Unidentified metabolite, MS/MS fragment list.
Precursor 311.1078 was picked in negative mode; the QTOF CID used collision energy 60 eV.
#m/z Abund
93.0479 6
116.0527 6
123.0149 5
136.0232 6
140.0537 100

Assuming [M-H]-, what neutral mass results? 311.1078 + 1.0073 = 312.1151 Da.
Accurate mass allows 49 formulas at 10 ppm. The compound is C14H20N2O4S (+2.2 ppm, 6 rings plus double bonds).
Fragment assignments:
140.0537 C7H10NS-, loss of C7H9NO4
136.0232 C7H6NS-, loss of C7H13NO4
123.0149 C6H5NS-, loss of C8H14NO4
Match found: C14H20N2O4S / O=C(c1csc(CC(C)C)n1)N1CCOC(CC(=O)O)C1
